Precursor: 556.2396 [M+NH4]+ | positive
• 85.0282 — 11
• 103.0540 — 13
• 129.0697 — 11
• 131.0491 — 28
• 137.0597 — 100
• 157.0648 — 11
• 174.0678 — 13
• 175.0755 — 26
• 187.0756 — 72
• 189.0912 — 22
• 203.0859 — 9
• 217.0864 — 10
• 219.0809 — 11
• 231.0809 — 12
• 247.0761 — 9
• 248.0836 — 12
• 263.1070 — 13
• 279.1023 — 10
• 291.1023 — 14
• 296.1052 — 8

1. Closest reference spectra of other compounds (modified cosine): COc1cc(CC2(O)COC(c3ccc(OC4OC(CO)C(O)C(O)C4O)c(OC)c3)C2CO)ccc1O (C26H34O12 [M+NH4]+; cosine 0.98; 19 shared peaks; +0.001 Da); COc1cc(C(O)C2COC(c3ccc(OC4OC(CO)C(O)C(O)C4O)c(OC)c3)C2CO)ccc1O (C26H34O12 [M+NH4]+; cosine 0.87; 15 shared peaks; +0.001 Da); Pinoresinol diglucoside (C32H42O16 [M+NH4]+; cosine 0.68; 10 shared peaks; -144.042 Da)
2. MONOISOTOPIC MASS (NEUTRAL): 538.2050
3. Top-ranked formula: C26H34O12
4. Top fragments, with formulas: 189.0912 C12H13O2+; 187.0756 C12H11O2+; 175.0755 C11H11O2+; 137.0597 C8H9O2+; 131.0491 C9H7O+
5. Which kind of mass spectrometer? Orbitrap ID-X
6. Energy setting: 60% (normalized)
